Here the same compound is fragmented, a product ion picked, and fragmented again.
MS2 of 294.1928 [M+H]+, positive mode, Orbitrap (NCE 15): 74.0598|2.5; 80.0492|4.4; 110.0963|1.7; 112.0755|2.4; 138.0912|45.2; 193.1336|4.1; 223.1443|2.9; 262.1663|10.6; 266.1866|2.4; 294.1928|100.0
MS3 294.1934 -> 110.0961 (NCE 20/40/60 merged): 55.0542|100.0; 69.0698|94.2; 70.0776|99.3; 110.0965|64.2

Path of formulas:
C14H24N5O2+ -(C7H12N4O2)-> C7H12N+
Which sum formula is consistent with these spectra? C14H23N5O2
Enter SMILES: C(N)(COC)Cc1cn(Cc2coc(C(C)(C)C)n2)nn1
